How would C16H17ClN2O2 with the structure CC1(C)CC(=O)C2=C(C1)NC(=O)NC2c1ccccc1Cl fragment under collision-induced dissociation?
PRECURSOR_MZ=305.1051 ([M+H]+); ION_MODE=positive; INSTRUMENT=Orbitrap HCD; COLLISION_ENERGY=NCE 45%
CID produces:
strong (>30%): 137.0344 [C6H5N2O2+] 193.0971 [C10H13N2O2+] 226.1226 [C15H16NO+]
medium (5-30%): 170.0600 [C11H8NO+]
weak (<5%): 108.0681 [C6H8N2+] 208.1118 [C15H14N+] 209.0963 [C15H13O+]
